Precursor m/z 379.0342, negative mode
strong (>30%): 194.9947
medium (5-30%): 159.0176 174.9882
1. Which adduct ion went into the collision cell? [M-H]-
2. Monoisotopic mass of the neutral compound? 380.0419
3. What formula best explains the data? C14H13Cl2F3N4O
4. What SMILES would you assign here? Cn1cc(Cl)cc1C(=O)NCCNc1ncc(C(F)(F)F)cc1Cl
5. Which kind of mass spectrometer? Bruker timsTOF Pro 2
6. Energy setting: 40 eV
7. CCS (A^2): 181.5
